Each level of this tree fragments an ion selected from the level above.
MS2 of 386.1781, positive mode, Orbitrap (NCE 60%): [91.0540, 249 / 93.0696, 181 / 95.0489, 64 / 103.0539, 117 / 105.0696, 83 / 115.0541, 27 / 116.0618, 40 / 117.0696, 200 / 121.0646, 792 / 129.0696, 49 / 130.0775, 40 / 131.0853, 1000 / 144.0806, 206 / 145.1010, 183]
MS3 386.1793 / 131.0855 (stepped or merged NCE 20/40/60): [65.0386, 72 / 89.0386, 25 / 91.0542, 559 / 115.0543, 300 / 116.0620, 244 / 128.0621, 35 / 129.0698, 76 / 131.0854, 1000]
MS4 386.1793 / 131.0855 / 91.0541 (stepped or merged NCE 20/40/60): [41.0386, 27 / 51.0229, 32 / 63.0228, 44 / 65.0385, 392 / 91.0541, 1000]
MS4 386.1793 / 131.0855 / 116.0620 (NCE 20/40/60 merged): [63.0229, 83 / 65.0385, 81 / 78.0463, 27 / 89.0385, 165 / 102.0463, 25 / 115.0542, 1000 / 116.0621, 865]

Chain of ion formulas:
C22H28NO3S+, minus C12H17NO3S gives C10H11+, minus C3H4 gives C7H7+
C22H28NO3S+, minus C12H17NO3S gives C10H11+, minus CH3 gives C9H8+
Note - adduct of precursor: [M+H]+. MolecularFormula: C22H27NO3S. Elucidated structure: O=C(NC(C)c1ccc(S(=O)(=O)CC)cc1)C1(c2cccc(C)c2)CCC1.
